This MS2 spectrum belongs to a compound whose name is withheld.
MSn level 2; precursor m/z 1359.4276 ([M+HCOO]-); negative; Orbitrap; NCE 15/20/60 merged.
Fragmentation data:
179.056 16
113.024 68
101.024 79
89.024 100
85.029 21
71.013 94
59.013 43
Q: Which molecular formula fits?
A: C48H82O41
Q: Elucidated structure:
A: OCC1OC(OC2(COC3(COC4(COC5(COC6(COC7(COC8(CO)OC(CO)C(O)C8O)OC(CO)C(O)C7O)OC(CO)C(O)C6O)OC(CO)C(O)C5O)OC(CO)C(O)C4O)OC(CO)C(O)C3O)OC(CO)C(O)C2O)C(O)C(O)C1O
Q: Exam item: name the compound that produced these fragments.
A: Fructo-oligosaccharide DP8/GF7
